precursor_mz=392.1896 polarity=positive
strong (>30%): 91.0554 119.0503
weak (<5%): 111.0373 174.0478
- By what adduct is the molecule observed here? [M+H]+
- What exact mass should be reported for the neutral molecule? 391.1820
- Anyone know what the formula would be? C19H23F2N5O2
- Deduce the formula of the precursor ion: C19H24F2N5O2+
- Functional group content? amide, urea, benzene ring, piperidine, pyrazole
- Identify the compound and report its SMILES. Cc1ccc(C(=O)NC2CCN(C(=O)Nc3cnn(CC(F)F)c3)CC2)cc1
- What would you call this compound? N-[1-(2,2-difluoroethyl)-1H-pyrazol-4-yl]-4-(4-methylbenzamido)piperidine-1-carboxamide
- MS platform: Bruker timsTOF Pro 2
- CE: 60 eV
- CCS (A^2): 195.1
